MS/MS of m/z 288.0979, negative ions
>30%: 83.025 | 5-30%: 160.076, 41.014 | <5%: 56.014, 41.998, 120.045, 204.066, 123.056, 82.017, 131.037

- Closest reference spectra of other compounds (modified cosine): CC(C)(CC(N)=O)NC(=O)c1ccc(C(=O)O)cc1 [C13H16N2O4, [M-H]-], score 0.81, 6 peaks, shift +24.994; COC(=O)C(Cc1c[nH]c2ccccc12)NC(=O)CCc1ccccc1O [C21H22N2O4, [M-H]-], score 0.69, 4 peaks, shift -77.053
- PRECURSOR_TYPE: [M-H]-
- Formula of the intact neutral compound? C14H15N3O4
- Which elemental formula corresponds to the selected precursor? C14H14N3O4-
- Main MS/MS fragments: 160.076 C10H10NO-; 83.025 C3H3N2O-; 41.014 CHN2-
- Do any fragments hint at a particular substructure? 41.998 = cyanate
- What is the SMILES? CCC(NC(=O)c1cccc(C(=O)O)c1)c1noc(C)n1
- Which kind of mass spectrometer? Orbitrap ID-X
- CE: NCE 30%
